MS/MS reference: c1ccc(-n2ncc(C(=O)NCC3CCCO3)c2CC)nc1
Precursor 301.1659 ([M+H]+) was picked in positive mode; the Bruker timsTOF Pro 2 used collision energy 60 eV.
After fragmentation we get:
- (78.034 100%)
- (92.050 5%)
- (105.045 10%)
- (117.058 10%)
- (119.060 6%)
- (131.060 14%)
- (132.069 6%)
- (143.074 12%)
- (144.070 6%)
- (145.077 57%)
- (155.061 19%)
- (156.056 5%)
- (157.064 20%)
- (170.072 12%)
- (172.088 11%)
- (200.082 10%)
